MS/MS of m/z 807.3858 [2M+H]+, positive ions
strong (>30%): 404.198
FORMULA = C24H25N3O3
INSTRUMENT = Bruker timsTOF Pro 2
COLLISION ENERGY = 20 eV
CCS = 286.6
